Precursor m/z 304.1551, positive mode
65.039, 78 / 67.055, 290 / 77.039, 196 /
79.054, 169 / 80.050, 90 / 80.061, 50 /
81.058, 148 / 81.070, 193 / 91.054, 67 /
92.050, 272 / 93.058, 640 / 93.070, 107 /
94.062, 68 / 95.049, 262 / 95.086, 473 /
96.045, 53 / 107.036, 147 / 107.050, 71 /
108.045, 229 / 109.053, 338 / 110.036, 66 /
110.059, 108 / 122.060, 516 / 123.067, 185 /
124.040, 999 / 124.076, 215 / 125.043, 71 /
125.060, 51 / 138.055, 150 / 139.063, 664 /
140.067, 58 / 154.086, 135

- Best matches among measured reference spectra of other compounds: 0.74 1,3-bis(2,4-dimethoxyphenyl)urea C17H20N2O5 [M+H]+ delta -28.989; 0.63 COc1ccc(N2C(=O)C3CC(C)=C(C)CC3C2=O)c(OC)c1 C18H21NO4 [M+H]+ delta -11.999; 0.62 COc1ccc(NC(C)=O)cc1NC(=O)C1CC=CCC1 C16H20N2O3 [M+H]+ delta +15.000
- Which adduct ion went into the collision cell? [M+H]+
- Neutral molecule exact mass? 303.1471
- Possible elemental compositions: C17H21NO4 (+2.5 ppm), C11H23F2NO6 (-5.0 ppm), C7H23Cl2N9 (+8.2 ppm); 23 CHNOPSFCl formulas within 10 ppm
- Which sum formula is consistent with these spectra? C17H21NO4
- Library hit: 2-(2,4-dimethoxyphenyl)-2-azaspiro[4.5]decane-1,3-dione
- What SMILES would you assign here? COc1ccc(N2C(=O)CC3(CCCCC3)C2=O)c(OC)c1
- Instrument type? Bruker timsTOF Pro 2
- Energy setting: 60 eV
- CCS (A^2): 170.0
